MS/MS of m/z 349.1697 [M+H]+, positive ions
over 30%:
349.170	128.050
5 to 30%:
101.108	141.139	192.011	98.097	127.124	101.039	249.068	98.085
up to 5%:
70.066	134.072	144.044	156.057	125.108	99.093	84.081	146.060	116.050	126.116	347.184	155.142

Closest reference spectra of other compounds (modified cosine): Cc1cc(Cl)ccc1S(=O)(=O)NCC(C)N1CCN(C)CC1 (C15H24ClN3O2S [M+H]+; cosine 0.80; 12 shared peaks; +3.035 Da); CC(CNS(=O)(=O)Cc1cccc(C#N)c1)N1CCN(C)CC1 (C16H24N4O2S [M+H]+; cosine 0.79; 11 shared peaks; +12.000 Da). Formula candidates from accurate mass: C18H30Cl2O2 (+0.4 ppm), C17H24N4O2S (+1.2 ppm), C14H22F6N2O (-3.5 ppm), C15H29N2O3PS (-3.5 ppm); 57 CHNOPSFCl formulas within 10 ppm. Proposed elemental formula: C17H24N4O2S. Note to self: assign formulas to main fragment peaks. 249.068 C12H13N2O2S+; 192.011 C9H6NO2S+; 141.139 C8H17N2+; 128.050 C9H6N+; 127.124 C7H15N2+; 101.108 C5H13N2+; 98.097 C6H12N+; 98.085 C5H10N2+. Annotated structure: C1CN(C)CCN1C(C)CNS(=O)(=O)c1cccc2cnccc12. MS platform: Bruker timsTOF Pro 2. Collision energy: 20/40/60 eV combined. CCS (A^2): 179.9.
